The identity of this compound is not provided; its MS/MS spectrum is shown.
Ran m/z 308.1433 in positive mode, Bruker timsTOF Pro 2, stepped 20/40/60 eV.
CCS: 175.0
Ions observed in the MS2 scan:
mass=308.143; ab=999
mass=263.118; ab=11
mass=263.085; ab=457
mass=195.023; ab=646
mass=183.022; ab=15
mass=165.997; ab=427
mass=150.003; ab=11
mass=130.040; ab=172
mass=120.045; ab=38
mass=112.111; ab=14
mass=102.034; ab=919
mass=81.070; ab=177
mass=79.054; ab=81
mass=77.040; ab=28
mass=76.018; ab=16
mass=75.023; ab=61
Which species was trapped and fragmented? [M+H]+
Neutral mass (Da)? 307.1354
Identify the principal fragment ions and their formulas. 263.085 C13H15N2O2S+; 195.023 C8H7N2O2S+; 165.997 C7H4NO2S+; 102.034 C7H4N+; 81.070 C6H9+
What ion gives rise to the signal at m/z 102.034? C7H4N+
Substructure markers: 77.040 = phenyl
What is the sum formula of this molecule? C15H21N3O2S
Key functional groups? tertiary amine, nitrile, sulfonamide, benzene ring
Structure, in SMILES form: C(#N)c1ccc(S(=O)(=O)NCC2(N(C)C)CCCC2)cc1
Known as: 4-cyano-N-{[1-(dimethylamino)cyclopentyl]methyl}benzene-1-sulfonamide
